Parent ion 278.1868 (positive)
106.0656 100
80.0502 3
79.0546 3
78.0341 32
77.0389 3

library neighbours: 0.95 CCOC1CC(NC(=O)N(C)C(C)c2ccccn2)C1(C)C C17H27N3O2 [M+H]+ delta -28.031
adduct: [M+H]+
candidate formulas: C15H23N3O2 (+1.8 ppm), C14H28ClNO2 (-4.8 ppm), C8H20FN9O (+7.4 ppm); 7 CHNOPSFCl formulas within 10 ppm
formula: C15H23N3O2
fragments: 106.0656 C7H8N+, 78.0341 C5H4N+
smiles: CC(NC(=O)C(C)(C)C)C(=O)NC(C)c1ccccn1
instrument: Bruker timsTOF Pro 2
collision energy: 60 eV
ccs: 164.7
